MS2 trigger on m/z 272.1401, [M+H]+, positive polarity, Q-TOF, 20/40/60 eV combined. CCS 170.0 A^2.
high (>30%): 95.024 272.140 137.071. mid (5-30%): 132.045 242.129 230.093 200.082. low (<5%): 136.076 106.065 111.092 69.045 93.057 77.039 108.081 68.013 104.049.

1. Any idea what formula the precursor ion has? C15H18N3O2+
2. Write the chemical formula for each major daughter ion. 242.129 C14H16N3O+, 230.093 C12H12N3O2+, 200.082 C11H10N3O+, 137.071 C7H9N2O+, 136.076 C8H10NO+, 132.045 C8H6NO+, 106.065 C7H8N+, 95.024 C4H3N2O+
3. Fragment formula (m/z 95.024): C4H3N2O+
4. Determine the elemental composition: C15H17N3O2
5. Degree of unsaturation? 9
6. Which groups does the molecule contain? amide; benzene ring; pyrazole
7. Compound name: N-(1,3-dihydro-2-benzofuran-5-yl)-1-(propan-2-yl)-1H-pyrazole-4-carboxamide
8. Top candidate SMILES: N(C(=O)c1cnn(C(C)C)c1)c1ccc2c(c1)COC2
